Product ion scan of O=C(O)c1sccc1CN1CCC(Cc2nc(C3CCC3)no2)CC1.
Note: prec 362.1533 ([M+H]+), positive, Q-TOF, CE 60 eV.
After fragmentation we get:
80.050 : 2 = C5H6N+; 82.066 : 15 = C5H8N+; 85.011 : 57 = C4H5S+; 97.011 : 12 = C5H5S+; 113.006 : 9 = C5H5OS+; 125.006 : 13 = C6H5OS+; 126.092 : 2; 138.985 : 15 = C6H3O2S+; 141.001 : 100 = C6H5O2S+; 152.017 : 2 = C7H6NOS+
